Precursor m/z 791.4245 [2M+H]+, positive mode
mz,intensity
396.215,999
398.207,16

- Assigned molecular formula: C20H25N7O2
- Assign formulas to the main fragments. 396.215 C20H26N7O2+
- Instrument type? Bruker timsTOF Pro 2
- Which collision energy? 20 eV
- CCS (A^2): 263.7
